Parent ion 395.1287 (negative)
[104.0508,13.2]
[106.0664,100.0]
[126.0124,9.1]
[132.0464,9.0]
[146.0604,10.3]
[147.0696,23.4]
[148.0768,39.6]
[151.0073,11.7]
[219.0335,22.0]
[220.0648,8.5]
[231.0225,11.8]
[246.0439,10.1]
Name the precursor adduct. [M-H]-. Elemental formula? C21H21ClN4O2. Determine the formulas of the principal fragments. 219.0335 C11H8ClN2O-; 148.0768 C9H10NO-; 106.0664 C7H8N-. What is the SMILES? CC(=O)Nc1ccc(C)c(C(=O)Nc2c(C)c(C)nn2-c2ccc(Cl)cc2)c1. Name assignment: N-[1-(4-chlorophenyl)-3,4-dimethyl-1H-pyrazol-5-yl]-5-acetamido-2-methylbenzamide. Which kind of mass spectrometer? Bruker timsTOF Pro 2. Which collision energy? 60 eV. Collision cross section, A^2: 201.1.
